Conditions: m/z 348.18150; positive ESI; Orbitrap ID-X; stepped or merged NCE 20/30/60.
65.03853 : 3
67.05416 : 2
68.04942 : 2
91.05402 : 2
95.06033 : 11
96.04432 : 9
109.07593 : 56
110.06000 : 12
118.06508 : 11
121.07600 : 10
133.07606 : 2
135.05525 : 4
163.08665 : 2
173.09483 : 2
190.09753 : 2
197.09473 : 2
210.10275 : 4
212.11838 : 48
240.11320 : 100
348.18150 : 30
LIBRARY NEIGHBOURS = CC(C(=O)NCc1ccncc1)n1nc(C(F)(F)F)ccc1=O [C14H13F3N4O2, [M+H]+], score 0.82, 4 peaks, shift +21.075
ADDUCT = [M+H]+
NEUTRAL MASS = 347.1746
FORMULA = C20H21N5O
GROUPS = amide; benzene ring; pyridine
SMILES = Cc1cccc(-c2nnc3n2CC(C(=O)Nc2cc(C)ccn2)CC3)c1
